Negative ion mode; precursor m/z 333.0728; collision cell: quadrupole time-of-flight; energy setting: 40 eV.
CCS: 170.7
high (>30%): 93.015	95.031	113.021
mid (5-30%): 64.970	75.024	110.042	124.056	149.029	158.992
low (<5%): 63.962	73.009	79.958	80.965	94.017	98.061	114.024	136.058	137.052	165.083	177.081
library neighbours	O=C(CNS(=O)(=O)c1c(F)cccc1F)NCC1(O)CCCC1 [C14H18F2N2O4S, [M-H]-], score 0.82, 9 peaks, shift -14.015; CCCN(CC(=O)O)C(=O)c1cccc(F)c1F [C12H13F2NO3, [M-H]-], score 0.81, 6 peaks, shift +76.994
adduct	[M-H]-
neutral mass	334.0799
formula	C13H16F2N2O4S
fragments	158.992 C6H4FO2S-; 113.021 C6H3F2-; 95.031 C6H4F-; 75.024 C6H3-; 64.970 HO2S-
smiles	O=C(CNS(=O)(=O)c1c(F)cccc1F)N1CCC(O)CC1
